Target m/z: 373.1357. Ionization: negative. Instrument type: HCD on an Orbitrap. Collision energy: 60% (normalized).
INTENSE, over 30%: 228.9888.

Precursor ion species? [M+Cl]-. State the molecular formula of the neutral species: C17H26N2O3S. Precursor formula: C17H26ClN2O3S-. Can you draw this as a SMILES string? CCC(NC(=O)C1CCCN(S(C)(=O)=O)C1)c1ccc(C)cc1.
